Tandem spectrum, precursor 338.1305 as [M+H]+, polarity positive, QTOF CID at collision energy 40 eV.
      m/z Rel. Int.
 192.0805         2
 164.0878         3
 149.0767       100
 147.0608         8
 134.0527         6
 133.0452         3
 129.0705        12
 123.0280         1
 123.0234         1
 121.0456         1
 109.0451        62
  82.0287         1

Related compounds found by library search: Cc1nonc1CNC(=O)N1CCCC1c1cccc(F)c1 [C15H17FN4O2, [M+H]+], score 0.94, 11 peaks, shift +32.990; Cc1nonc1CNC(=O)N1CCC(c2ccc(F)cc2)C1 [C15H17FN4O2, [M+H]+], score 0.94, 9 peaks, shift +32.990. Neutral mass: 337.1227. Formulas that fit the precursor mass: C8H21F2N5O5S (+0.2 ppm), C19H16FN3O2 (+1.7 ppm), C10H23F3N3O2PS (+9.4 ppm), C9H20ClN9OS (+9.5 ppm); 61 CHNOPSFCl formulas within 10 ppm. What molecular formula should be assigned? C19H16FN3O2. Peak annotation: 149.0767 C10H10F+; 147.0608 C10H8F+; 109.0451 C7H6F+. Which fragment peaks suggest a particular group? 109.0451 = fluorobenzyl. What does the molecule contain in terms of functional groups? amide; nitrile; benzene ring; pyrrolidine; aryl fluoride. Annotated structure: c1(F)cccc(C2CCN(C(=O)C(=O)Nc3cccc(C#N)c3)C2)c1.
